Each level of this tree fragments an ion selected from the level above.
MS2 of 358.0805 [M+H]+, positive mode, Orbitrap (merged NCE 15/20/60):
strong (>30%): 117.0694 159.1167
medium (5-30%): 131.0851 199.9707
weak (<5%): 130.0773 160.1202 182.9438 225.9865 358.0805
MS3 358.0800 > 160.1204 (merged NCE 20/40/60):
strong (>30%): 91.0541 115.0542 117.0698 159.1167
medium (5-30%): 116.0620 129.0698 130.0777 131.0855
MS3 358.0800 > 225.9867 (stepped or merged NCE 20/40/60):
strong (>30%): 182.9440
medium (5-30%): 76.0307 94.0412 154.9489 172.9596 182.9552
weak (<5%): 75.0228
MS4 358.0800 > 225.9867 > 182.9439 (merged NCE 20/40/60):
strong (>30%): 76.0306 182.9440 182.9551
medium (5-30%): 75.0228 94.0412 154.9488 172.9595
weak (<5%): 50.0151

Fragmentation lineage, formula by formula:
C19H21BrNO+ -(C10H12)-> C9H9BrNO+ -(C2H5N)-> C7H4BrO+
1. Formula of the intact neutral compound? C19H20BrNO
2. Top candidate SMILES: O=C(NC(C)c1ccc2c(c1)CCCC2)c1ccc(Br)cc1
